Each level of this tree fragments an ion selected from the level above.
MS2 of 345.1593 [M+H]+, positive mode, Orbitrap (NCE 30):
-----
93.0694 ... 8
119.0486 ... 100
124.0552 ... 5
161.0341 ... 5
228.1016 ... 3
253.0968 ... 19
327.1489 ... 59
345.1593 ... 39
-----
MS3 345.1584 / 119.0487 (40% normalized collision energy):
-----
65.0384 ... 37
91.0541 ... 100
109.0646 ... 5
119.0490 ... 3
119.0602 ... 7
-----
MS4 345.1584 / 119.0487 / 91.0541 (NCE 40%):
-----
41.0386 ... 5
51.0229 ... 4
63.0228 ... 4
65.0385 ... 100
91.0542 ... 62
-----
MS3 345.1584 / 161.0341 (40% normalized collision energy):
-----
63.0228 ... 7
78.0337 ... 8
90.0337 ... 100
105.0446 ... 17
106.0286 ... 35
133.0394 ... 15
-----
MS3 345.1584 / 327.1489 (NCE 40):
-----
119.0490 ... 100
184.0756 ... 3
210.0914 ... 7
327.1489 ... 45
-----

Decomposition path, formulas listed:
C22H21N2O2+, minus C14H14N2O gives C8H7O+, minus CO gives C7H7+
C22H21N2O2+, minus C14H16 gives C8H5N2O2+
C22H21N2O2+, minus H2O gives C22H19N2O+
Formula: C22H20N2O2
Smiles: Cc1ccc(C(=O)Nc2cccc(NC(=O)c3ccc(C)cc3)c2)cc1
